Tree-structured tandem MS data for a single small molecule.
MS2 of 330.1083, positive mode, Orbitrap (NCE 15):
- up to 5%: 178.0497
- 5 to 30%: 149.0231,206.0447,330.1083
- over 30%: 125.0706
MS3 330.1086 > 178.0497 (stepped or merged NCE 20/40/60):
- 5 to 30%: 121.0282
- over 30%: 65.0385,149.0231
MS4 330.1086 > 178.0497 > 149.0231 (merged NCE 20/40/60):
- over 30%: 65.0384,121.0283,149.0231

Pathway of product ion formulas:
C16H16N3O5+ -(C7H8N2O2)-> C9H8NO3+ -(CH3N)-> C8H5O3+
adduct	[M+H]+
formula	C16H15N3O5
smiles	CC(=NNC(=O)CNC(=O)c1ccc2c(c1)OCO2)c1ccco1
